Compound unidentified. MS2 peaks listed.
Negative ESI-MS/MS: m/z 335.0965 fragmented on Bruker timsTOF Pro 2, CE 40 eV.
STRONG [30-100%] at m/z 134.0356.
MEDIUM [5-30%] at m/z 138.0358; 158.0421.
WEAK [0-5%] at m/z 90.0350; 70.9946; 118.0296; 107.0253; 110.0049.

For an [M-H]- ion, the uncharged species has mass 335.0965 + 1.0073 = 336.1038 Da.
Filtering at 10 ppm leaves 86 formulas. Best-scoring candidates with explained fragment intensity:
C15H14F2N4O3 +1.1 ppm, 100%
C12H15F3N4O4 -2.3 ppm, 100%
C11H13FN10S +2.5 ppm, 100%
C18H13FN4O2 +4.5 ppm, 100%
Fragment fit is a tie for C15H14F2N4O3 and C12H15F3N4O4. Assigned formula C15H14F2N4O3 (+1.1 ppm, RDBE 10).
With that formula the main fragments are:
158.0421 C7H6F2NO-, loss of C8H7N3O2
138.0358 C7H5FNO-, loss of C8H8FN3O2
134.0356 C6H4N3O-, loss of C9H9F2NO2
118.0296 C7H4NO-, loss of C8H9F2N3O2
90.0350 C6H4N-, loss of C9H9F2N3O3
Identified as CC(=O)Nc1cccnc1NC(=O)c1oc(C2CC2)nc1C(F)F (molecular formula C15H14F2N4O3).
